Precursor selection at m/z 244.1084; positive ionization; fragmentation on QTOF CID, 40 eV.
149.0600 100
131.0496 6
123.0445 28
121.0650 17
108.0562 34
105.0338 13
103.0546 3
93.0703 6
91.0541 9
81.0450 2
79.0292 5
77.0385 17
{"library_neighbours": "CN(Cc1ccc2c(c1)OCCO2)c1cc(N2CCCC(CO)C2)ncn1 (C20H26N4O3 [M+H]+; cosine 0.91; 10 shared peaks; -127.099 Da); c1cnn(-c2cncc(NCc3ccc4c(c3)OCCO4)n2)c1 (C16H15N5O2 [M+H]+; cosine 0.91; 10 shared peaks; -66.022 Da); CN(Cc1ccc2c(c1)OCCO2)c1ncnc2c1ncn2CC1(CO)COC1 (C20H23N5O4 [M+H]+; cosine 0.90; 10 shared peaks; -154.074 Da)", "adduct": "[M+H]+", "neutral_mass": "243.1008", "formula": "C13H13N3O2", "groups": "benzene ring, pyrimidine", "smiles": "c1cnc(NCc2ccc3c(c2)OCCO3)nc1", "name": "N-[(2,3-dihydro-1,4-benzodioxin-6-yl)methyl]pyrimidin-2-amine"}
